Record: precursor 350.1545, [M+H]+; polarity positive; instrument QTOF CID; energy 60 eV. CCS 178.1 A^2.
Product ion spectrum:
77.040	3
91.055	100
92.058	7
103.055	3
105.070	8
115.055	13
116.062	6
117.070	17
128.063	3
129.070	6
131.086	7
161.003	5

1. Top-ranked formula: C17H23N3O3S
2. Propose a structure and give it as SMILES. CCC1(Cc2ccccc2)CCCN1S(=O)(=O)c1c(N)noc1C
